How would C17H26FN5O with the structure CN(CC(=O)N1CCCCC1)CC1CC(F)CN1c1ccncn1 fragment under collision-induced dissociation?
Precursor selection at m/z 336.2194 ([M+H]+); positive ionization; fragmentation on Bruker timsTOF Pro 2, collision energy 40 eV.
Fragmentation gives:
158.072 3
160.088 14
178.078 4 C9H9FN3+
180.094 100 C9H11FN3+
192.094 2 C10H11FN3+
223.136 6 C11H16FN4+
Ion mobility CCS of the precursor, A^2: 180.6
